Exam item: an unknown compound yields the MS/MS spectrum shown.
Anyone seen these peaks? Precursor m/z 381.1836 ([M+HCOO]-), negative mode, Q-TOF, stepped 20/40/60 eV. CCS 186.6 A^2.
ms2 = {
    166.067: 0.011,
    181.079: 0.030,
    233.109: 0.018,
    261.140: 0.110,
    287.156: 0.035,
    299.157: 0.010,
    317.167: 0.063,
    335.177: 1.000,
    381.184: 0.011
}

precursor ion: C19H26FN2O5-
fragments: 335.177 C18H24FN2O3-, 317.167 C18H22FN2O2-, 287.156 C17H20FN2O-, 261.140 C15H18FN2O-, 181.079 C9H10FN2O-
formula: C18H25FN2O3
smiles: O=C(CN1CCCC1C1COCCC1O)NCc1ccc(F)cc1
